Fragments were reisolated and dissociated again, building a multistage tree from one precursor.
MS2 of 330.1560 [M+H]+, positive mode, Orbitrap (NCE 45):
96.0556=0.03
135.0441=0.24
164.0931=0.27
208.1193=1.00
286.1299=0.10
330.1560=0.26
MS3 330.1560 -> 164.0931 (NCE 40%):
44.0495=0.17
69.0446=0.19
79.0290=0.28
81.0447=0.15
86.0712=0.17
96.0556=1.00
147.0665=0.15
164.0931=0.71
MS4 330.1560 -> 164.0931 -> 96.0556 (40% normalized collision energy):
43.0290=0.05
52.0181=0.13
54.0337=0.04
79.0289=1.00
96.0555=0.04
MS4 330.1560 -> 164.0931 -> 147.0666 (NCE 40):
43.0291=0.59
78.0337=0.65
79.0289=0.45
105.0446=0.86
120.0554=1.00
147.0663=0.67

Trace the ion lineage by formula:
C16H20N5O3+ -(C9H10O3)-> C7H10N5+ -(H3N)-> C7H7N4+
formula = C16H19N5O3
name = 6-amino-5-(1,3-benzodioxol-5-ylmethyl)-2-(4-morpholinyl)-4-pyrimidinylamine
smiles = Nc1nc(N2CCOCC2)nc(N)c1Cc1ccc2c(c1)OCO2
